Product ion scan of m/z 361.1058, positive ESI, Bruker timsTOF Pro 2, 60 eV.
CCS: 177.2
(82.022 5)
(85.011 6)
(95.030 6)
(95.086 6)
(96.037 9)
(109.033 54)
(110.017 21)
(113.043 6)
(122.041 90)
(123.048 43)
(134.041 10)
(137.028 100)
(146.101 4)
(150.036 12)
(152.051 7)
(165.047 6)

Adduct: [M+H]+
Formula: C15H21FN2O3S2
Fragments: 150.036 C8H5FNO+; 134.041 C8H5FN+; 122.041 C7H5FN+
Rdbe: 6
Smiles: CC(C)C1CN(C(=O)c2cc(F)ccc2NS(C)(=O)=O)CCS1
